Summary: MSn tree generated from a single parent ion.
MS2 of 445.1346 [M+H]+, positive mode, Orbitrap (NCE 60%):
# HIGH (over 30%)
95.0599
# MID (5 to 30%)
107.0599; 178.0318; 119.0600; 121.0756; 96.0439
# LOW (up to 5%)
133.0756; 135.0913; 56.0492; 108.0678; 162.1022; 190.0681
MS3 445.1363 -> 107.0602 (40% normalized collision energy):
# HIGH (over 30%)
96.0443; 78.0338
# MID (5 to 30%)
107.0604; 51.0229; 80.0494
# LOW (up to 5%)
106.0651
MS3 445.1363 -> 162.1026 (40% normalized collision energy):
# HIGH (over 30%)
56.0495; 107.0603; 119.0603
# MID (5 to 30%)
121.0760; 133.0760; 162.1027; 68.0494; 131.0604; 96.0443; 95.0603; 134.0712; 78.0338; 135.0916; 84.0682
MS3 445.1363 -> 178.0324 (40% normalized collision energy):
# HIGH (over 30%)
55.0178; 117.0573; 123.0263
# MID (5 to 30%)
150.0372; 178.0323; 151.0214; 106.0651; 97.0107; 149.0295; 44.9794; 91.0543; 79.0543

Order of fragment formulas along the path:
C21H25N4O3S2+ -(C15H18N2O3S2)-> C6H7N2+
C21H25N4O3S2+ -(C12H13NO3S2)-> C9H12N3+
C21H25N4O3S2+ -(C12H17N3O2S)-> C9H8NOS+
1. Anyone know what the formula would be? C21H24N4O3S2
2. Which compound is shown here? 1-{[5-(2-CYCLOPENTYL-1,3-OXAZOL-5-YL)THIOPHEN-2-YL]SULFONYL}-4-(PYRIDIN-2-YL)PIPERAZINE
3. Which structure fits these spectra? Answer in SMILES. O=S(=O)(c1ccc(-c2cnc(C3CCCC3)o2)s1)N1CCN(c2ccccn2)CC1
